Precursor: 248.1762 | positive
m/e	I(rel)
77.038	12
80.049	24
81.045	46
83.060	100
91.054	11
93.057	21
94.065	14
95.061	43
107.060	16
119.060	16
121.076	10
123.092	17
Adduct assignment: [M+H]+. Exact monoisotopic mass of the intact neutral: 247.1685. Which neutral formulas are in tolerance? C14H21N3O (+1.9 ppm), C13H26ClNO (-5.5 ppm), C7H18FN9 (+8.1 ppm); 5 CHNOPSFCl formulas within 10 ppm. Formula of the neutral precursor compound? C14H21N3O. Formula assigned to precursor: C14H22N3O+. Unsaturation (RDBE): 6. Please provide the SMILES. C1(C)(C)CN(C(=O)C(C)C2CC2)Cc2cn[nH]c21. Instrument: Bruker timsTOF Pro 2. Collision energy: 60 eV. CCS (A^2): 165.6.
